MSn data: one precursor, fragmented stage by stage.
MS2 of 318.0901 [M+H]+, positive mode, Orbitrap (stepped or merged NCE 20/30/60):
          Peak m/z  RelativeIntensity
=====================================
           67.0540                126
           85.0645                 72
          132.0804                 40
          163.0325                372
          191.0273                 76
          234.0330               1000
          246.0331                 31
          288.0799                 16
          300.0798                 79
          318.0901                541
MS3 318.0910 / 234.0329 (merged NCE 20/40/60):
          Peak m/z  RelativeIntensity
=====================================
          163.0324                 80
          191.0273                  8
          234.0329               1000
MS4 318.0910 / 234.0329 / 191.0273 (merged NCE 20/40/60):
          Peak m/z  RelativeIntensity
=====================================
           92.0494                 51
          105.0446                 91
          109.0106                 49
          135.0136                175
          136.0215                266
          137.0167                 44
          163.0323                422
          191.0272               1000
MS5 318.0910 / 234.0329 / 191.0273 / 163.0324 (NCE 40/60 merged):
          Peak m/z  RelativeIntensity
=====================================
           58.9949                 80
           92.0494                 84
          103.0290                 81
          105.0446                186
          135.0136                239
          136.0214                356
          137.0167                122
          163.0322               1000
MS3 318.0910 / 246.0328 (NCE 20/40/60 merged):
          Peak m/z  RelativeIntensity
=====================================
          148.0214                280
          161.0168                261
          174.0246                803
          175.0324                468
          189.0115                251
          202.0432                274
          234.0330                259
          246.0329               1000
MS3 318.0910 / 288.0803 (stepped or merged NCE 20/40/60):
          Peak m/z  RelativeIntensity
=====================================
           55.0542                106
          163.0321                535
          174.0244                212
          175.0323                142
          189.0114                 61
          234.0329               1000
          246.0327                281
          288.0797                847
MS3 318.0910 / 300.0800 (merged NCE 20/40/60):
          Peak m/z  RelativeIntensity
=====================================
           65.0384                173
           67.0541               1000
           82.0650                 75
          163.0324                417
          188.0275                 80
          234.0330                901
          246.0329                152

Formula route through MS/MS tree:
C15H16N3O3S+, minus C5H8O gives C10H8N3O2S+, minus CHNO gives C9H7N2OS+, minus CO gives C8H7N2S+
C15H16N3O3S+, minus C4H8O gives C11H8N3O2S+
C15H16N3O3S+, minus CH2O gives C14H14N3O2S+
C15H16N3O3S+, minus H2O gives C15H14N3O2S+
Question: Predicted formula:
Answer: C15H15N3O3S
Question: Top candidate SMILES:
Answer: Cn1c(=O)n(CC2CCCO2)c(=O)c2c3cccnc3sc21
